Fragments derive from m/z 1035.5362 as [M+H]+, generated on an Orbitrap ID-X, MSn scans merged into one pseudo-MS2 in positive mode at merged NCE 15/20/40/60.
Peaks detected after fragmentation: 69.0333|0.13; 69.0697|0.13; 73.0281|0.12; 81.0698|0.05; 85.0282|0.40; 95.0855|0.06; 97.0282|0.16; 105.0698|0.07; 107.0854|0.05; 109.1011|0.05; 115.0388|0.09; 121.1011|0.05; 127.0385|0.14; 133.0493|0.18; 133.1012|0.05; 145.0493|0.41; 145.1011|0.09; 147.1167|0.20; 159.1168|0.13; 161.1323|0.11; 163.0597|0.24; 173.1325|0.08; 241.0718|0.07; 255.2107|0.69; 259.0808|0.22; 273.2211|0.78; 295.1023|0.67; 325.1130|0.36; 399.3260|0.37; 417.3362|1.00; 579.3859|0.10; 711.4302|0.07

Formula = C50H82O22
Rdbe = 10
Np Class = Terpenoids; Steroids
Smiles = CC1CCC2(OC1)OC1CC3C4CCC5CC(OC6OC(CO)C(OC7OC(COC8OCC(O)C(O)C8O)C(OC8OC(CO)C(O)C(O)C8O)C(O)C7O)C(O)C6O)CCC5(C)C4CCC3(C)C1C2C
Reported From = Asparagus filicinus
